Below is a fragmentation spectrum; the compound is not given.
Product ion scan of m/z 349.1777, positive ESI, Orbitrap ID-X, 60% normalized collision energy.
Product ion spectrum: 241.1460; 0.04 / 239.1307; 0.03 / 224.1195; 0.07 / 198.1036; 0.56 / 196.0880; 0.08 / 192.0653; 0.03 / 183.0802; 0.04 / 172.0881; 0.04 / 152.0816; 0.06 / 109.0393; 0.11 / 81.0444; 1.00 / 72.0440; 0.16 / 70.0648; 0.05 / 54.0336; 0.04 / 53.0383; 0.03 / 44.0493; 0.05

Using [M+H]+, the arithmetic 349.1777 - 1.0073 gives 348.1704 Da for M.
28 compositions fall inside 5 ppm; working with C16H21FN6O2 (-1.7 ppm; RDBE 9).
MS2 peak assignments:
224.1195 C11H15FN3O+, loss of C5H7N3O
198.1036 C9H13FN3O+, loss of C7H9N3O
196.0880 C9H11FN3O+, loss of C7H11N3O
152.0816 C7H10N3O+, loss of C9H12FN3O
109.0393 C5H5N2O+, loss of C11H17FN4O
81.0444 C4H5N2+, loss of C12H17FN4O2
72.0440 C3H6NO+, loss of C13H16FN5O
Proposed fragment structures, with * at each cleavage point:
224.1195 *CCN(CC*)c1nc(C(C)C)c(F)c(=O)[nH]1
109.0393 *C(=O)Cn1cccn1
81.0444 *Cn1cccn1
Spectrum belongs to 5-fluoro-6-(propan-2-yl)-2-{4-[2-(1H-pyrazol-1-yl)acetyl]piperazin-1-yl}-3,4-dihydropyrimidin-4-one (C16H21FN6O2); structure given as CC(C)c1nc(N2CCN(C(=O)Cn3cccn3)CC2)[nH]c(=O)c1F.
